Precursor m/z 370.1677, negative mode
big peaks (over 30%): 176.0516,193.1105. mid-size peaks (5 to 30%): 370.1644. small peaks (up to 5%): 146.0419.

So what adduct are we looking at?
[M-H]-
What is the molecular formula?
C19H22FN5O2
functional_groups:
methoxy; urea; benzene ring; piperazine; pyrimidine; aryl fluoride
Canonical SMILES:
COc1ccnc(N2CCN(C(=O)NC3CC3c3ccc(F)cc3)CC2)n1
Instrument:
Bruker timsTOF Pro 2
Collision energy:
20 eV
Collision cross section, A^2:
193.9
